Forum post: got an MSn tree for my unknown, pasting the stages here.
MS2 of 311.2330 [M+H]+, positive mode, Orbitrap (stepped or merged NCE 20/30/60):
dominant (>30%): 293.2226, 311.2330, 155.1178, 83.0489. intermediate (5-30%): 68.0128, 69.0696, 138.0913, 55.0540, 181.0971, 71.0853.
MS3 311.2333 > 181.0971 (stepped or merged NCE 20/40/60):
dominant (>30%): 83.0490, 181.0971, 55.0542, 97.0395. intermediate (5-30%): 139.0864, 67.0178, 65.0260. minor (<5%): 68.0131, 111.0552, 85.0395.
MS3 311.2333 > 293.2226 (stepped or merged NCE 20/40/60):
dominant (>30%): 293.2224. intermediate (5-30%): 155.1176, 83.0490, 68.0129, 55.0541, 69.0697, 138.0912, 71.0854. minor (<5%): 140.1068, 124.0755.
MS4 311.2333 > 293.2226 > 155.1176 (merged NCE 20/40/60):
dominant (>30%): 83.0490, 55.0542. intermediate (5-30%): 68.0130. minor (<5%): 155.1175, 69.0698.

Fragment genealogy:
C17H31N2O3+ -(C8H18O)-> C9H13N2O2+
C17H31N2O3+ -(H2O)-> C17H29N2O2+ -(C9H14O)-> C8H15N2O+
formula	C17H30N2O3
smiles	CCCCCC(O)CCC(=O)NNC1=CC(=O)CC(C)(C)C1
